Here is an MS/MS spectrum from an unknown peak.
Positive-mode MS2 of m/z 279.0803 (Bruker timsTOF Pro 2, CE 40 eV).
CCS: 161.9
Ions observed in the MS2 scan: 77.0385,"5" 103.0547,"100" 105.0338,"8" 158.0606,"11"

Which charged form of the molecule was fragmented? [M+H]+
Give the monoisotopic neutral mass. 278.0725
State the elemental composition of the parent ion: C13H15N2O3S+
What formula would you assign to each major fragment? 158.0606 C10H8NO+; 77.0385 C6H5+
Calculated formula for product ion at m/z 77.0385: C6H5+
Neutral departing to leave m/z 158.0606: C3H7NO2S
Which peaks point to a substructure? 77.0385 = phenyl
Which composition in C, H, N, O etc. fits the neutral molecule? C13H14N2O3S
Degree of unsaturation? 8
List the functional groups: sulfonamide, benzene ring
Enter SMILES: O=S1(=O)CCCN1Cc1ncc(-c2ccccc2)o1
